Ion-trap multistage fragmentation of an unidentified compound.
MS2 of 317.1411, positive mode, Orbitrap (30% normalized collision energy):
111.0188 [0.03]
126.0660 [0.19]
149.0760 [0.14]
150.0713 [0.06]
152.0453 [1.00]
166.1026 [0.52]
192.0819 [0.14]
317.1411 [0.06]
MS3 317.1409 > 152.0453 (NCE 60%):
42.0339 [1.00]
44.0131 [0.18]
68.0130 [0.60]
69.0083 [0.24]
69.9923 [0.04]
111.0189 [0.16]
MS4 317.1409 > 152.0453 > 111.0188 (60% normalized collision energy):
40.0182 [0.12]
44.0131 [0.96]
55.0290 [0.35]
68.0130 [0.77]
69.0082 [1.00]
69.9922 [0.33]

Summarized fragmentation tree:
C16H18FN4O2+ -(C10H12FN)-> C6H6N3O2+ -(C2H3N)-> C4H3N2O2+
Q: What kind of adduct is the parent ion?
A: [M+H]+
Q: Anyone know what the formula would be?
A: C16H17FN4O2
Q: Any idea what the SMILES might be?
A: COc1cc(NC(=O)N2CCc3cccc(F)c3C2C)ncn1
